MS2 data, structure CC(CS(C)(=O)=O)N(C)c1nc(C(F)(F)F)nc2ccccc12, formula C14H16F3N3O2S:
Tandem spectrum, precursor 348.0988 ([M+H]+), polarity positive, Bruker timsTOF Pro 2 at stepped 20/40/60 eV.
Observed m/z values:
80.0321 | 22; 129.0457 | 35; 143.0614 | 117; 198.0412 | 23; 206.0536 | 31; 208.0692 | 152; 226.0597 | 128 C10H7F3N3+; 228.0754 | 273 C10H9F3N3+; 248.1006 | 38; 252.0754 | 25 C12H9F3N3+; 268.1067 | 220 C13H13F3N3+; 348.1010 | 999 C14H17F3N3O2S+
CCS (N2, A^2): 168.9
